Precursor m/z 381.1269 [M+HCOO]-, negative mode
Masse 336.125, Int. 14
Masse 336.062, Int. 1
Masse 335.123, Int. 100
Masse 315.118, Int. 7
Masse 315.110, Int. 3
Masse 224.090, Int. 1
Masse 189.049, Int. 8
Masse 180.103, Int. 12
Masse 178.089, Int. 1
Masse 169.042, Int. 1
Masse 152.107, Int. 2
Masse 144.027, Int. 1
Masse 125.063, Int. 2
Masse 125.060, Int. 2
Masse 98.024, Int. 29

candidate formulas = C13H17FN8S (+1.8 ppm), C21H21O2P (+2.3 ppm), C14H19F3N2O4 (-3.0 ppm), C14H25ClF4S (-4.4 ppm), C19H25ClOS (-8.2 ppm); 63 CHNOPSFCl formulas within 10 ppm
formula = C14H19F3N2O4
neutral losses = CH2O2 (formic acid from the adduct) to 335.123
smiles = FC(F)(F)CN1CC(C(=O)NC2CCC(C(=O)O)CC2)CC1=O
name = 4-[5-oxo-1-(2,2,2-trifluoroethyl)pyrrolidine-3-amido]cyclohexane-1-carboxylic acid
instrument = Bruker timsTOF Pro 2
collision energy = stepped 20/40/60 eV
ccs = 183.4
